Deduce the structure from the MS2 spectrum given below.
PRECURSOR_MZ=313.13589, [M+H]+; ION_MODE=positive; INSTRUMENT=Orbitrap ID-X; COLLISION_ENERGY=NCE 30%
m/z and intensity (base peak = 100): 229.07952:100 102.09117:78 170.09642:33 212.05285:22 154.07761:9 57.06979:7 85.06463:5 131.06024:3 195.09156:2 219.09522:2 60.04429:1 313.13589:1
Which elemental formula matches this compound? C18H20N2OS
Connectivity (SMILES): CC(C)CC(=O)NC(=S)Nc1ccc2c3c(cccc13)CC2
